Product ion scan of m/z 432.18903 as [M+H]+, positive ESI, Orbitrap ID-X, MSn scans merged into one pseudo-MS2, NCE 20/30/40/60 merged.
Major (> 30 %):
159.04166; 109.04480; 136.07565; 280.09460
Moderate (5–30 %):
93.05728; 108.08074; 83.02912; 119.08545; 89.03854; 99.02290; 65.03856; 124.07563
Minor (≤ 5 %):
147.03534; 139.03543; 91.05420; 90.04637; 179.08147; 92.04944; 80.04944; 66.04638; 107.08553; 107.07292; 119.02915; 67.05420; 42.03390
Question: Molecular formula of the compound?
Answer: C23H24F3N3O2
Question: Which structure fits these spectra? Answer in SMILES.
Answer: Cc1cc(C)c(CNC(=O)c2c(C)cn(Cc3ccc(C(F)(F)F)cc3)c2C)c(=O)[nH]1
Question: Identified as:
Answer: DM-01
